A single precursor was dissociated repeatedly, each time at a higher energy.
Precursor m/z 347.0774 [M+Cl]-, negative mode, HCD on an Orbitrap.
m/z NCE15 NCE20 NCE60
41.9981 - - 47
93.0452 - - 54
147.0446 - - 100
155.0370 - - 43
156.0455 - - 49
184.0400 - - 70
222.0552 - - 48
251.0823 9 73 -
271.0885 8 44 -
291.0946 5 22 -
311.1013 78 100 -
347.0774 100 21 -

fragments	311.1013 C15H14F3N2O2-; 291.0946 C15H13F2N2O2-; 271.0885 C15H12FN2O2-; 156.0455 C10H6NO-; 147.0446 C9H7O2-; 93.0452 C5H5N2-; 41.9981 CNO-
formula	C15H15F3N2O2
smiles	N#CCCCNC(=O)C1Cc2ccccc2OC1C(F)(F)F
